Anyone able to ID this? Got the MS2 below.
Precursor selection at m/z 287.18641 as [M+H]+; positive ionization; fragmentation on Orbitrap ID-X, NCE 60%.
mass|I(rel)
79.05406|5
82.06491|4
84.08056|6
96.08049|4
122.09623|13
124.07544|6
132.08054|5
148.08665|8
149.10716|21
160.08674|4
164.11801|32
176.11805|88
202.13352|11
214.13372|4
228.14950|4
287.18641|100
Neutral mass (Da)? 286.1794. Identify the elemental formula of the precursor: C16H23N4O+. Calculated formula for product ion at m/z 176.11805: C10H14N3+. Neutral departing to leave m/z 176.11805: C6H9NO. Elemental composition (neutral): C16H22N4O. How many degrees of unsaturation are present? 8. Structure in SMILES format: C1CC2(CNC(=O)C2)CN1c1ncnc2c1CCCCC2.
